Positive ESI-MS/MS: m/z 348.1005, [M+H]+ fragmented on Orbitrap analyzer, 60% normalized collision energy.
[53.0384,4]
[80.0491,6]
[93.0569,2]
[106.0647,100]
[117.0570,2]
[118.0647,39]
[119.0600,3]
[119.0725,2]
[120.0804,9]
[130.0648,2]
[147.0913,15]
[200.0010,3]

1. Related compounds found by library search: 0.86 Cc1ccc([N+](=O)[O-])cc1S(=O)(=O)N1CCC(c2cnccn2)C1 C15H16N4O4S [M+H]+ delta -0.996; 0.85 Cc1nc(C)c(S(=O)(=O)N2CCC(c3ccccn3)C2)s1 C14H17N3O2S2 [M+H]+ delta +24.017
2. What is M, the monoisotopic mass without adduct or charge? 347.0940
3. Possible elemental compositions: C13H15F2N3O6 (+1.0 ppm), C14H19F2N3OS2 (-1.5 ppm), C16H17N3O4S (-2.2 ppm), C9H22N3O7PS (+4.7 ppm); 45 CHNOPSFCl formulas within 5 ppm
4. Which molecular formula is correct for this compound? C16H17N3O4S
5. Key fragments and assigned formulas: 147.0913 C9H11N2+; 120.0804 C8H10N+; 118.0647 C8H8N+; 106.0647 C7H8N+; 80.0491 C5H6N+
6. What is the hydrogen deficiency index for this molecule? 10
7. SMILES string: Cc1cccc([N+](=O)[O-])c1S(=O)(=O)N1CCC(c2ccccn2)C1
